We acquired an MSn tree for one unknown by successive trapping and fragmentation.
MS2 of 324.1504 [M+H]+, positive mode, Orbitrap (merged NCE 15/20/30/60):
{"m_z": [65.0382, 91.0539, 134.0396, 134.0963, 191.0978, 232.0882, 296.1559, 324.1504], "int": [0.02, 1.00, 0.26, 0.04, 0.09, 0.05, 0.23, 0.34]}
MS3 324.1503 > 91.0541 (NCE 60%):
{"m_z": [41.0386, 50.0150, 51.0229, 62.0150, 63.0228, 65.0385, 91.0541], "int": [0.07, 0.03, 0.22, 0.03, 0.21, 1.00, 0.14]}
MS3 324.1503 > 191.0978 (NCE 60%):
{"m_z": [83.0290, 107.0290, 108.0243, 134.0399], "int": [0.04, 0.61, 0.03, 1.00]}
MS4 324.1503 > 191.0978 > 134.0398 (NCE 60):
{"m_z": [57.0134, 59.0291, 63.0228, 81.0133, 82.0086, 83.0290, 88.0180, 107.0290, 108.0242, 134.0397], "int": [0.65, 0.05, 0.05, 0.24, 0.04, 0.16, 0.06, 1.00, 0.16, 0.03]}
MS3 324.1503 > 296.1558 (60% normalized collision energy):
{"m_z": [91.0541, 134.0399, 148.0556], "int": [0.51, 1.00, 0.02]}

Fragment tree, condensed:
C19H19FN3O+ -(C12H12FN3O)-> C7H7+
C19H19FN3O+ -(C8H7NO)-> C11H12FN2+ -(C3H7N)-> C8H5FN+
C19H19FN3O+ -(CO)-> C18H19FN3+
- Give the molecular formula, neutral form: C19H18FN3O
- Best-matching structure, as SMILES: N#Cc1ccc(CN2CCN(Cc3ccccc3)C(=O)C2)c(F)c1
